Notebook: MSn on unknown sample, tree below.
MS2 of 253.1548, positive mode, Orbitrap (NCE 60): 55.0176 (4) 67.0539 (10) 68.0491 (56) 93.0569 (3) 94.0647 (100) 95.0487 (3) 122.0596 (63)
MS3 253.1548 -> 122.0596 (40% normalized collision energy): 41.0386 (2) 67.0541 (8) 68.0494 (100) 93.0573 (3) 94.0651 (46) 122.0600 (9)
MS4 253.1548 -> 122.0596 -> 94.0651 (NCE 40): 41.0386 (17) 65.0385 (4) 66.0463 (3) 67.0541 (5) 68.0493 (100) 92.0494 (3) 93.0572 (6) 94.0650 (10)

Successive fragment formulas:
C13H21N2O3+ -(C6H13NO2)-> C7H8NO+ -(CO)-> C6H8N+
1. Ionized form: [M+H]+
2. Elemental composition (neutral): C13H20N2O3
3. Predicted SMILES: C1(c2ncc(CN3CCC(O)C(CO)C3)o2)CC1
